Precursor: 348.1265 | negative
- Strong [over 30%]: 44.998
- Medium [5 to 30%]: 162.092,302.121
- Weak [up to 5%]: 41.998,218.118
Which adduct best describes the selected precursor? [M+HCOO]-
Formula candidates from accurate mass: C12H21F4NOS (+1.0 ppm), C17H21NO2S (-3.3 ppm), C15H15F2N5 (-4.1 ppm); 18 CHNOPSFCl formulas within 5 ppm
Provide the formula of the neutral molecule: C17H21NO2S
What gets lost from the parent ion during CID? CH2O2 (formic acid from the adduct) to 302.121
Diagnostic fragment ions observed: 41.998 = cyanate
Compound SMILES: C(=O)(NCCC(O)c1cccs1)C(CC)c1ccccc1
Instrument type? Orbitrap ID-X
Collision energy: NCE 20
